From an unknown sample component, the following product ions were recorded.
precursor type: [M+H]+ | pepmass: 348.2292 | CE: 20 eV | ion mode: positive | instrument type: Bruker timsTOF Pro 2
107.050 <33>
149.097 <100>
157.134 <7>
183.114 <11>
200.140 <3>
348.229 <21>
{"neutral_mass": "347.2209", "precursor_ion": "C19H30N3O3+", "fragments": "183.114 C9H15N2O2+; 157.134 C8H17N2O+; 149.097 C10H13O+; 107.050 C7H7O+", "formula": "C19H29N3O3", "rdbe": "7", "groups": "amide; urea; benzene ring; piperidine", "smiles": "CCNC(=O)C1CCCN(C(=O)NCc2ccccc2OC(C)C)C1", "name": "N3-ethyl-N1-{[2-(propan-2-yloxy)phenyl]methyl}piperidine-1,3-dicarboxamide"}
